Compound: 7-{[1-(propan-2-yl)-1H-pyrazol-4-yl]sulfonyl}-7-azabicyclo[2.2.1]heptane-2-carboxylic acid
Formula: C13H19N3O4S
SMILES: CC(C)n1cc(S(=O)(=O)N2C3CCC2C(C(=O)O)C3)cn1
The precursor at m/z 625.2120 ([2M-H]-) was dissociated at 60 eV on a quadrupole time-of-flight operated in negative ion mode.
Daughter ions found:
```text
1) 109.076 7
2) 140.072 2
3) 188.050 6
4) 199.054 5
5) 226.064 4
6) 232.146 11
7) 268.113 9
8) 312.102 100
```
